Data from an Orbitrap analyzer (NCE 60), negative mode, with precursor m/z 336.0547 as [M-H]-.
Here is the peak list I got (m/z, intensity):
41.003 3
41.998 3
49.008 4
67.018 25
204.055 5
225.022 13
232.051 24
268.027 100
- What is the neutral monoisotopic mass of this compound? 337.0618
- Precursor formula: C18H11ClN3O2-
- What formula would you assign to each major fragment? 268.027 C14H7ClN3O-, 232.051 C14H6N3O-, 67.018 C4H3O-
- How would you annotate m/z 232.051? C14H6N3O-
- Seeing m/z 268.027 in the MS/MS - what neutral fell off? C4H4O
- Substructure-indicative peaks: 41.998 = cyanate
- MolecularFormula: C18H12ClN3O2
- Total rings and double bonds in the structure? 14
- Substructure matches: amide, benzene ring, furan, imidazole, aryl chloride
- Which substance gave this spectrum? N-[3-(1H-benzimidazol-2-yl)-4-chlorophenyl]-2-furamide
- Which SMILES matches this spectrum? O=C(Nc1ccc(Cl)c(-c2nc3ccccc3[nH]2)c1)c1ccco1
